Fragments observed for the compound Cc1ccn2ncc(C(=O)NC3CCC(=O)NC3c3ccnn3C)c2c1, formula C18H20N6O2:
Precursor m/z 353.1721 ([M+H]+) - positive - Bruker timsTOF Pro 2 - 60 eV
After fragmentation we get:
77.039 | 8
104.050 | 15
131.061 | 23
159.056 | 100
CCS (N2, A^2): 188.6
